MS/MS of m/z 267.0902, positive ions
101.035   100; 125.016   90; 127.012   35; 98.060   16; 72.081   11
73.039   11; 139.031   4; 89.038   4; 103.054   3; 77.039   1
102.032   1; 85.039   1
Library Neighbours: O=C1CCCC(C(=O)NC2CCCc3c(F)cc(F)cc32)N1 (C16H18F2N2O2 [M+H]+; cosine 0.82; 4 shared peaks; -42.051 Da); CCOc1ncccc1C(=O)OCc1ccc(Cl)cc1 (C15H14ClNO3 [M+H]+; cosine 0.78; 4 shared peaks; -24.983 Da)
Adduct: [M+H]+
Formula: C13H15ClN2O2
Precursor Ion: C13H16ClN2O2+
Diagnostic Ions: 125.016 = chlorobenzyl
Smiles: CC(C)(CN1C(=O)CNC1=O)c1cccc(Cl)c1
Instrument: Bruker timsTOF Pro 2
Collision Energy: 40 eV
Ccs: 156.5
